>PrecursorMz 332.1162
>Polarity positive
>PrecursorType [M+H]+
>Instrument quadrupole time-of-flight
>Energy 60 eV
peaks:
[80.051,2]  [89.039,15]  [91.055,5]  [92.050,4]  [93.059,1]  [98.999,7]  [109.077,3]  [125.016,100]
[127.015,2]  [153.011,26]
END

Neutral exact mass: 331.1088. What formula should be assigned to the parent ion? C17H19ClN3O2+. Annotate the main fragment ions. 153.011 C8H6ClO+, 125.016 C7H6Cl+, 92.050 C6H6N+, 91.055 C7H7+, 89.039 C7H5+. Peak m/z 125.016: C7H6Cl+. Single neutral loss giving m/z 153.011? C9H13N3O. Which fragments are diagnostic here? 125.016 = chlorobenzyl. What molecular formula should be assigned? C17H18ClN3O2. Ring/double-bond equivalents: 10. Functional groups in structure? amide, benzene ring, pyridine, aryl chloride. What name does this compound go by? 3-[(3-chloro-2-methylphenyl)formamido]-N-[(pyridin-3-yl)methyl]propanamide. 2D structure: Cc1c(Cl)cccc1C(=O)NCCC(=O)NCc1cccnc1.
